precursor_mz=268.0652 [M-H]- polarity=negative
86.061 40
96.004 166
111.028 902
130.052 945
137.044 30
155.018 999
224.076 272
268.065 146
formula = C12H15NO4S
fragments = 224.076 C11H14NO2S-, 130.052 C5H8NO3-, 111.028 C6H7S-, 96.004 C5H4S-, 86.061 C4H8NO-
groups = carboxylic acid; amide; morpholine; thiophene
smiles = CC(C(=O)N1CCOCC1C(=O)O)c1cccs1
instrument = Bruker timsTOF Pro 2
collision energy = stepped 20/40/60 eV
ccs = 161.6
